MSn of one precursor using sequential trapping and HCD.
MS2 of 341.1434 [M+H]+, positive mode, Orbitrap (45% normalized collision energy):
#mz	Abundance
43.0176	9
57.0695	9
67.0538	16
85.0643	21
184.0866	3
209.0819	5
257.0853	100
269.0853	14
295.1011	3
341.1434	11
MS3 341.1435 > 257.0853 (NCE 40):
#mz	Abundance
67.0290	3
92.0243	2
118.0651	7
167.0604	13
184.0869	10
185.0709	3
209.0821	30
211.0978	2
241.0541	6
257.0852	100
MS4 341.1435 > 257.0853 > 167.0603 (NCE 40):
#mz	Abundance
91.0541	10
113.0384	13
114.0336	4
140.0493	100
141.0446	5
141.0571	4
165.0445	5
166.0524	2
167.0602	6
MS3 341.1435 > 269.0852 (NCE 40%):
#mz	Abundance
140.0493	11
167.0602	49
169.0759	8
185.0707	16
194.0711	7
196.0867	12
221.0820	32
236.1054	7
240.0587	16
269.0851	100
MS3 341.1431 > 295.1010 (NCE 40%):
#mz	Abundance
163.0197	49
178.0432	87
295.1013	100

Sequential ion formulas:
C18H21N4OS+ -(C5H8O)-> C13H13N4S+
C18H21N4OS+ -(C4H8O)-> C14H13N4S+
C18H21N4OS+ -(C2H6O)-> C16H15N4S+
Question: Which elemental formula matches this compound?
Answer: C18H20N4OS
Question: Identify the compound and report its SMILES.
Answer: CSc1nc(NCC2CCCO2)c(C#N)c(-c2ccc(C)cc2)n1
